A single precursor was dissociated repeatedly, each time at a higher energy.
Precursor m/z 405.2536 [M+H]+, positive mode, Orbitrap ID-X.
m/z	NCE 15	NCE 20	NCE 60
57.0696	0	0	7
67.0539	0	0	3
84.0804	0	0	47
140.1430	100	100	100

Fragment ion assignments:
140.1430 C9H18N+, 84.0804 C5H10N+
Deduce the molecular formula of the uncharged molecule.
C26H32N2O2
SMILES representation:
CC(C)CN1C(=O)c2ccccc2C(C(=O)NCCc2ccccc2)C12CCCC2
Name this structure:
EiM08-30860
